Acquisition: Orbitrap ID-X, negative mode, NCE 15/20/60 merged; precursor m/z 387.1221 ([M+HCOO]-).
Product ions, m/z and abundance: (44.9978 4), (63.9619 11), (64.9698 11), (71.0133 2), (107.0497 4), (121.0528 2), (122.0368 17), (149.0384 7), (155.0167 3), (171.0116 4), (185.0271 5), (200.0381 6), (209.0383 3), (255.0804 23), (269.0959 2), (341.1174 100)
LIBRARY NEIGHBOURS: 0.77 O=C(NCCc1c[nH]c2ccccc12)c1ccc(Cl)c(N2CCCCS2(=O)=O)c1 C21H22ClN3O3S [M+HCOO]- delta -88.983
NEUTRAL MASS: 342.1249
FORMULA: C15H22N2O5S
PRECURSOR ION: C16H23N2O7S-
SMILES: COc1ccc(C)cc1S(=O)(=O)N1CCN(CCC(=O)O)CC1
NAME: 3-[4-(2-methoxy-5-methylphenyl)sulfonylpiperazin-1-yl]propanoic acid
